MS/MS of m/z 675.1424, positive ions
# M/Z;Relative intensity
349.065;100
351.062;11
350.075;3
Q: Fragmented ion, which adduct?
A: [2M+Na]+
Q: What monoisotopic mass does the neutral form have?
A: 326.0759
Q: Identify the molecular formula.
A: C14H18N2O3S2
Q: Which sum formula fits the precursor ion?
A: C28H36N4NaO6S4+
Q: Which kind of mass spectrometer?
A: Bruker timsTOF Pro 2
Q: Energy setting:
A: 20 eV
Q: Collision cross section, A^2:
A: 236.4
